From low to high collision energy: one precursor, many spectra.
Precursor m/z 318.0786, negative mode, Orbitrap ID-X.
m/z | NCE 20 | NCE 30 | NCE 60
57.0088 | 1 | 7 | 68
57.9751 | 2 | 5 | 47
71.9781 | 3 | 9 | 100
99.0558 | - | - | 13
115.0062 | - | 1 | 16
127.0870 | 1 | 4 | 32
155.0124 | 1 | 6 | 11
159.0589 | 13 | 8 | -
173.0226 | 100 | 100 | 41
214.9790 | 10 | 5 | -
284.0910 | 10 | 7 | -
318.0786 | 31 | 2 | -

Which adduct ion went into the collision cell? [M-H]-. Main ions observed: 214.9790 C6H4ClN4OS-; 155.0124 C5H4ClN4-; 115.0062 C4H4ClN2-; 71.9781 CN2S-; 57.9751 CNS-; 57.0088 CHN2O-. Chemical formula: C11H18ClN5O2S. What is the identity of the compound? 2-[(4-chloro-1-methyl-1H-pyrazol-3-yl)carbonyl]-N-(3-ethoxypropyl)hydrazinecarbothioamide. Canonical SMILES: c1(Cl)cn(C)nc1C(=O)NNC(=S)NCCCOCC.
